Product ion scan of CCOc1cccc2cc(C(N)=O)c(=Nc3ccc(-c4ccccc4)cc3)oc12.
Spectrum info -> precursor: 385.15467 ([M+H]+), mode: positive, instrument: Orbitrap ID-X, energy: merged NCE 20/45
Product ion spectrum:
# S (>30%)
340.09612 [C22H14NO3+],368.12742 [C24H18NO3+],385.15442 [C24H21N2O3+]
# M (5-30%)
196.07466,311.09321 [C21H13NO2+],312.10163 [C21H14NO2+],339.08823 [C22H13NO3+]
# W (<5%)
153.06920 [C12H9+],340.14346
